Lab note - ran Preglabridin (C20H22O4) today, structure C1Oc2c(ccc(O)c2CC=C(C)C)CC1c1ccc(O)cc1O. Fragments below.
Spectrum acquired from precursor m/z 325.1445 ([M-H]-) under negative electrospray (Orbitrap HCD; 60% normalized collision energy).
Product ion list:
idx, Product m/z, norm. int., assignment
1, 41.0030, 0.11, C2HO-
2, 65.0393, 0.19, C5H5-
3, 91.0549, 0.61, C7H7-
4, 93.0343, 0.16, C6H5O-
5, 107.0499, 0.15, C7H7O-
6, 108.0214, 0.20, C6H4O2-
7, 109.0291, 0.50, C6H5O2-
8, 109.0656, 0.31, C7H9O-
9, 121.0292, 0.48, C7H5O2-
10, 122.0371, 0.18, C7H6O2-
11, 133.0293, 0.15, C8H5O2-
12, 134.0370, 0.12, C8H6O2-
13, 135.0449, 1.00, C8H7O2-
14, 147.0448, 0.46, C9H7O2-
15, 148.0527, 0.23, C9H8O2-
16, 159.0448, 0.11, C10H7O2-
17, 173.0603, 0.24, C11H9O2-
18, 177.0916, 0.09, C11H13O2-
19, 189.0917, 0.08, C12H13O2-
20, 203.1072, 0.26, C13H15O2-
